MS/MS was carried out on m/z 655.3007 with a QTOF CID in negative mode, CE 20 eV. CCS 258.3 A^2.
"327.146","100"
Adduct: [2M-H]-
Formula: C17H20N4O3
Precursor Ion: C34H39N8O6-
Fragments: 327.146 C17H19N4O3-
